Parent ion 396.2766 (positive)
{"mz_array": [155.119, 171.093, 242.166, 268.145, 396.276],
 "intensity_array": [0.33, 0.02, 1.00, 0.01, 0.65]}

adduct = [M+H]+
formula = C23H33N5O
fragments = 242.166 C15H20N3+, 155.119 C8H15N2O+
smiles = CC1(C)Cc2c(cnn2-c2ccccc2)CN(C(=O)NCCC2CCC(N)C2)C1
name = N-[2-(3-aminocyclopentyl)ethyl]-7,7-dimethyl-1-phenyl-1H,4H,5H,6H,7H,8H-pyrazolo[4,3-c]azepine-5-carboxamide
instrument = Bruker timsTOF Pro 2
collision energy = 20 eV
ccs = 194.9
